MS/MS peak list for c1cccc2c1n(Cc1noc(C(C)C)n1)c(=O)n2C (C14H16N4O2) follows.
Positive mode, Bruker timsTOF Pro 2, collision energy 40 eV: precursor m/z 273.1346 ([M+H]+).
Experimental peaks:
strong (>30%): 161.072 [C9H9N2O+] 133.077 [C8H9N2+]
medium (5-30%): 176.082 148.064 [C8H8N2O+] 92.050
weak (<5%): 203.093 [C10H11N4O+] 149.071 [C8H9N2O+] 146.072 118.053 [C7H6N2+] 91.055
CCS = 160.7
